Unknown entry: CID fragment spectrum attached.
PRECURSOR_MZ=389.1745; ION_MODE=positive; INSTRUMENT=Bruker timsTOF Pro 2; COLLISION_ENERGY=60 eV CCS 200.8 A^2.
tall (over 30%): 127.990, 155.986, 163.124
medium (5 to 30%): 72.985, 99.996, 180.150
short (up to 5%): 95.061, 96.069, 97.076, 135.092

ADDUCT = [M+H]+
NEUTRAL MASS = 388.1666
PRECURSOR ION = C20H26ClN4O2+
FRAGMENTS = 180.150 C10H18N3+, 155.986 C6H3ClNO2+, 127.990 C5H3ClNO+
FORMULA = C20H25ClN4O2
RDBE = 10
GROUPS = amide, pyridine, piperidine, imidazole, aryl chloride
SMILES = Cn1ccnc1CC1CCN(C(=O)c2cnc(OCC3CC3)c(Cl)c2)CC1
